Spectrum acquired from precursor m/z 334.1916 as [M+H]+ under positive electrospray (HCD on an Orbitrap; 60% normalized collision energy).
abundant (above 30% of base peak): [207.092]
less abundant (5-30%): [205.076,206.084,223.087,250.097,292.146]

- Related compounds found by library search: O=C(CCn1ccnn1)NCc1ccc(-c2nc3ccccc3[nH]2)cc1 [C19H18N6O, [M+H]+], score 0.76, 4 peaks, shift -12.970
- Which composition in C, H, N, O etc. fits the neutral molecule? C21H23N3O
- Proposed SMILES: C(=O)(c1cc(-c2ccccn2)nc2ccccc12)N(CCC)CCC
